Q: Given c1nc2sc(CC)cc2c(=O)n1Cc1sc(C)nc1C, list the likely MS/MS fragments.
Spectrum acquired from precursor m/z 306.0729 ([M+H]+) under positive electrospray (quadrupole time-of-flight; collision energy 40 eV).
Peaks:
- dominant (>30%): 126.038 [C6H8NS+]
- intermediate (5-30%): 85.011, 128.033, 181.044 [C8H9N2OS+]
- minor (<5%): 68.049, 163.033 [C8H7N2S+], 197.021, 220.090, 231.059, 232.066, 306.072 [C14H16N3OS2+]
CCS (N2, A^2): 173.4
